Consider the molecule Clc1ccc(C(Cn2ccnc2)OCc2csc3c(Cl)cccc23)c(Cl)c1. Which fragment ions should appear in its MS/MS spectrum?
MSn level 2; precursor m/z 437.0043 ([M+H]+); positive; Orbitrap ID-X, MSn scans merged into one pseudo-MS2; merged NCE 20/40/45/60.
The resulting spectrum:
44.979:36;68.979:27;69.044:44 "C3H5N2+";102.046:83;145.011:88 "C9H5S+";146.018:49 "C9H6S+";149.015:22;180.987:999 "C9H6ClS+";437.004:149 "C20H16Cl3N2OS+"
